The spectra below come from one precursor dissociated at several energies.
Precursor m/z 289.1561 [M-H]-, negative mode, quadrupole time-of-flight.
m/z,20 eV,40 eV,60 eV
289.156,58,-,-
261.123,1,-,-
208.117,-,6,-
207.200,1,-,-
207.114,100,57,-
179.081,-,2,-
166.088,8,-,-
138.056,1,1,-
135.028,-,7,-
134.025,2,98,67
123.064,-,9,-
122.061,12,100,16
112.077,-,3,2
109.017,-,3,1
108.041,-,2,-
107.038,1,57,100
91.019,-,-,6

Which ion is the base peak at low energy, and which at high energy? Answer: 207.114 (C11H15N2O2-) and 107.038 (C6H5NO-), respectively.
Q: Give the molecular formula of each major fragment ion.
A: 207.114 C11H15N2O2-, 134.025 C7H4NO2-, 122.061 C7H8NO-, 107.038 C6H5NO-
Q: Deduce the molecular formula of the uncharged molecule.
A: C16H22N2O3
Q: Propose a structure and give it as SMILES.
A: CCN(CC(=O)Nc1cccc(OC)c1)C(=O)C1CCC1
Q: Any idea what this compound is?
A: 2-(1-cyclobutyl-N-ethylformamido)-N-(3-methoxyphenyl)acetamide
